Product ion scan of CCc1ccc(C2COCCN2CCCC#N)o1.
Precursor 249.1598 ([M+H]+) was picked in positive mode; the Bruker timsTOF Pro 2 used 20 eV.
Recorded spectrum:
big peaks (> 30 %) at m/z 249.161	111.092	112.100.
mid-size peaks (5–30 %) at m/z 97.076	84.068	165.091	83.060	85.076.
small peaks (≤ 5 %) at m/z 221.165	137.060	231.150	139.088.
